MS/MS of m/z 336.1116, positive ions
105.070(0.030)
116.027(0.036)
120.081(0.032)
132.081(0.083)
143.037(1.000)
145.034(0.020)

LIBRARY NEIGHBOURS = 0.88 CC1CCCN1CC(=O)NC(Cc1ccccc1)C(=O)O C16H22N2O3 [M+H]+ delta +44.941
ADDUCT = [M+H]+
FORMULA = C16H18ClN3O3
SMILES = Cc1nn(CC(=O)NC(Cc2ccccc2)C(=O)O)c(C)c1Cl
INSTRUMENT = Bruker timsTOF Pro 2
COLLISION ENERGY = 40 eV
CCS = 176.9
